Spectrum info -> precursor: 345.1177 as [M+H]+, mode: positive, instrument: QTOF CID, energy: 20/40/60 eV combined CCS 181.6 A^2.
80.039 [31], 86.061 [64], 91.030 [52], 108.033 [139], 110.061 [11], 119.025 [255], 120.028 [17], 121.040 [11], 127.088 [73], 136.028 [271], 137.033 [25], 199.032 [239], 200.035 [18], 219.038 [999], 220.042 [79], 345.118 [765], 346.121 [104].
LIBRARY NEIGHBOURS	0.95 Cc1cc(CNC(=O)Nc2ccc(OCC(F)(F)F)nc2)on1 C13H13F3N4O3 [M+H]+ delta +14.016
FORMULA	C14H15F3N4O3
FRAGMENTS	219.038 C8H6F3N2O2+, 127.088 C6H11N2O+
SMILES	Cc1noc(C)c1N(C)C(=O)Nc1ccc(OCC(F)(F)F)nc1
